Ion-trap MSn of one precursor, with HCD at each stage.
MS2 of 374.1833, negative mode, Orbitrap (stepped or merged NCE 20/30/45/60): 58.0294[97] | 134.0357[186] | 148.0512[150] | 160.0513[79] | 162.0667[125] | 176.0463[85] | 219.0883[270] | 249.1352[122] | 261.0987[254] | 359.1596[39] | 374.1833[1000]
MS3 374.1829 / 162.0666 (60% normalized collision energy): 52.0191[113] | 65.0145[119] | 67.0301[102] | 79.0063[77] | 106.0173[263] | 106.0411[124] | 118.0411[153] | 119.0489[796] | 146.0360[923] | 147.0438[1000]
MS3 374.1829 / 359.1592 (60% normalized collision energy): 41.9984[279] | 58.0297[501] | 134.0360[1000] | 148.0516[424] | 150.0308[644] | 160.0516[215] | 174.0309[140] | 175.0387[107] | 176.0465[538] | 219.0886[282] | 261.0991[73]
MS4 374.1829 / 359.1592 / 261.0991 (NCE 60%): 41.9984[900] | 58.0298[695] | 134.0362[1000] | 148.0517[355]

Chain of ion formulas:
C18H24N5O4-, minus C10H16N2O3 gives C8H8N3O-
C18H24N5O4-, minus CH3 gives C17H21N5O4-, minus C5H8NO gives C12H13N4O3-
Adduct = [M-H]-
Formula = C18H25N5O4
Smiles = COc1ccc(NC(=O)C2CCNC(=O)C2)c(N2CCN(C(C)=O)CC2)n1
Name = N-[2-(4-acetylpiperazin-1-yl)-6-methoxypyridin-3-yl]-2-oxopiperidine-4-carboxamide
